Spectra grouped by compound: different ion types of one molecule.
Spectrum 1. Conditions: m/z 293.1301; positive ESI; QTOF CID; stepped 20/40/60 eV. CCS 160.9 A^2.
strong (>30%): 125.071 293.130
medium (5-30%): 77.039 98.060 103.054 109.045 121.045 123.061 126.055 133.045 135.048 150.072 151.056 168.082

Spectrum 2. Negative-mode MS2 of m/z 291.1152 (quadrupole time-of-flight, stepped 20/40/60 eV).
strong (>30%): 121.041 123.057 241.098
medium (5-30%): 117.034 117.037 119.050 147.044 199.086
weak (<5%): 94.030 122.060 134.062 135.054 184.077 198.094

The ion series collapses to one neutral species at 292.1228 from 293.1301 as [M+H]+, 292.1225 from 291.1152 as [M-H]-.
{"formula": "C15H17FN2O3", "fragments": "from the [M+H]+ precursor, 151.056 C9H8FO+; 150.072 C9H9FN+; 125.071 C6H9N2O+; 109.045 C7H6F+; 103.054 C8H7+", "name": "N-[3-(2-fluorophenyl)oxetan-3-yl]-2-oxopiperidine-4-carboxamide", "smiles": "O1CC(NC(=O)C2CCNC(=O)C2)(c2ccccc2F)C1"}
